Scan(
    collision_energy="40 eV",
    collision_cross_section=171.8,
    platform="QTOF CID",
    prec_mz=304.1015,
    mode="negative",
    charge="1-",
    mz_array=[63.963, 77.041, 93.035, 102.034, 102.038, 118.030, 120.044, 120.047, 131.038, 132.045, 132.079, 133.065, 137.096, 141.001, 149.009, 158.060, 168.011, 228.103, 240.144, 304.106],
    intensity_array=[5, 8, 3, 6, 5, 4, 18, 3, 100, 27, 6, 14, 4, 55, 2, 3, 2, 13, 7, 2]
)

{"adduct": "[M-H]-", "candidate_formulas": "C16H19NO3S (+0.7 ppm), C13H20FNO4S (-3.1 ppm), C10H19ClF3N3O2 (-9.9 ppm); 38 CHNOPSFCl formulas within 10 ppm", "formula": "C16H19NO3S", "fragments": "141.001 C6H5O2S-, 133.065 C9H9O-, 132.045 C8H6NO-, 131.038 C8H5NO-, 120.044 C7H6NO-", "smiles": "O=C(NC1CCS(=O)(=O)c2ccccc21)C1CC=CCC1"}
